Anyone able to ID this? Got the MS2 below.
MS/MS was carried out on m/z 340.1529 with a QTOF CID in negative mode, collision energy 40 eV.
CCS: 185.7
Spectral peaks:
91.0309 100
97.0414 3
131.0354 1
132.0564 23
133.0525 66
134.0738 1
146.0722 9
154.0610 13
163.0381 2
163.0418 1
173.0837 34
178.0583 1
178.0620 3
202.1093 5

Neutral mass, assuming [M-H]-: 340.1529 + 1.0073 = 341.1602 Da.
Accurate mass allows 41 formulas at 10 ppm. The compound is C16H19N7O2 (+0.5 ppm, 11 rings plus double bonds).
My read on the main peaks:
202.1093 C10H12N5-, loss of C6H6N2O2
173.0837 C9H9N4-, loss of C7H9N3O2
154.0610 C6H8N3O2-, loss of C10H10N4
146.0722 C8H8N3-, loss of C8H10N4O2
133.0525 C6H5N4-, loss of C10H13N3O2
132.0564 C7H6N3-, loss of C9H12N4O2
91.0309 C5H3N2-, loss of C11H15N5O2
Observed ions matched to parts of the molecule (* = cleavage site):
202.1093 *N1CCC(Nc2ncnn3cccc23)C1
154.0610 *N(*)c1cc(=O)n(C)c(=O)n1C
133.0525 *Nc1ncnn2cccc12
Best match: Cn1c(N2CCC(Nc3ncnn4cccc34)C2)cc(=O)n(C)c1=O [C16H19N7O2]
